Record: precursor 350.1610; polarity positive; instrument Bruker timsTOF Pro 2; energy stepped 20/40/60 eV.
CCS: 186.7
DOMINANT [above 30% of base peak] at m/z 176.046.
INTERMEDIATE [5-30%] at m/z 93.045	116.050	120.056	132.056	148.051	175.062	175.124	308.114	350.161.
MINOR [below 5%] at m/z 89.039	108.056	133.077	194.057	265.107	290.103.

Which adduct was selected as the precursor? [M+H]+. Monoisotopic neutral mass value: 349.1539. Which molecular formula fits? C19H19N5O2. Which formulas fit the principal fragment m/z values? 308.114 C16H14N5O2+, 176.046 C8H6N3O2+, 175.124 C11H15N2+, 175.062 C8H7N4O+, 116.050 C8H6N+. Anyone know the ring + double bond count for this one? 13. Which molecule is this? N-[(4-cyanophenyl)methyl]-4-hydroxy-1-methyl-N-(propan-2-yl)-1H-pyrazolo[3,4-b]pyridine-5-carboxamide. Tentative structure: CC(C)N(Cc1ccc(C#N)cc1)C(=O)c1cnc2c(cnn2C)c1O.
